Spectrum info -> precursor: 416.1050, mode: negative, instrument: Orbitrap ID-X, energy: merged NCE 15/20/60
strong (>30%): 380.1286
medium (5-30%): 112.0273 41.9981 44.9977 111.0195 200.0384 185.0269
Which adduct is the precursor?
[M+Cl]-
Possible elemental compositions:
C17H23N3O5S (-0.6 ppm), C12H22Cl2FN9 (-0.9 ppm), C13H27F3NO4PS (+1.4 ppm), C23H21F2NS (-1.8 ppm), C9H22ClF2N7O5 (+4.5 ppm); 58 CHNOPSFCl formulas within 5 ppm
From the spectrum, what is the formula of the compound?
C17H23N3O5S
Diagnostic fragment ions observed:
41.9981 = cyanate
Inferred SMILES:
COCc1ccccc1S(=O)(=O)N1CCC(C2(C)NC(=O)NC2=O)CC1
